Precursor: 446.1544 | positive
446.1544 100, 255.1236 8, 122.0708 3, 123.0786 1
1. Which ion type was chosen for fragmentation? [M+H]+
2. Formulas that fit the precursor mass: C20H26F3N3OS2 (+0.4 ppm), C12H28ClF3N5O5P (+0.6 ppm), C20H18F3N7O2 (-0.6 ppm); 116 CHNOPSFCl formulas within 5 ppm
3. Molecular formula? C20H18F3N7O2
4. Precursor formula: C20H19F3N7O2+
5. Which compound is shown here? Acrizanib
6. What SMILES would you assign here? CNCc1cc(Oc2ccc3c(ccn3C(=O)Nc3cc(C(F)(F)F)n(C)n3)c2)ncn1
7. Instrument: Orbitrap ID-X
8. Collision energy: NCE 15%
